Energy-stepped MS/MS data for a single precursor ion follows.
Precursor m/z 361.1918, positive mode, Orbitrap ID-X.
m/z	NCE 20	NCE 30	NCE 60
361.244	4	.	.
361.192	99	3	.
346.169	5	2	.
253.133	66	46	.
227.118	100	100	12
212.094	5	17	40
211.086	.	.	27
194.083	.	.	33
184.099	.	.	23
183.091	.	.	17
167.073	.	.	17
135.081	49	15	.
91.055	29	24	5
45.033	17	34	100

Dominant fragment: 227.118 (C14H15N2O+) at low energy, 45.033 (C2H5O+) at high energy.
1. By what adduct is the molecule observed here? [M+H]+
2. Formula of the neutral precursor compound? C20H25FN2O3
3. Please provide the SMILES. CNc1ccc(C=Cc2ccc(OCCOCCOCCF)nc2)cc1
4. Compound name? Flobetapir
